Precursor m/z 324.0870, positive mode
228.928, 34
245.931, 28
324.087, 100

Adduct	[M+Na]+
Formula	C14H12FN5O2
Precursor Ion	C14H12FN5NaO2+
Instrument	Orbitrap ID-X
Collision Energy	30% (normalized)
